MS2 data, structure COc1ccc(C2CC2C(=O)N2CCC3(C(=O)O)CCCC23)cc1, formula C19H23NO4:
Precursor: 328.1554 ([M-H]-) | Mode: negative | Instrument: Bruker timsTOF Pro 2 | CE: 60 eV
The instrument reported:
Peak: 132.0585, Intensity: 100
Peak: 131.0507, Intensity: 88
Peak: 174.0568, Intensity: 19
Peak: 158.0370, Intensity: 16
Peak: 117.0345, Intensity: 9
Peak: 143.0339, Intensity: 4
Peak: 157.0541, Intensity: 4
Peak: 119.0503, Intensity: 4
Ion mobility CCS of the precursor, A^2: 184.2
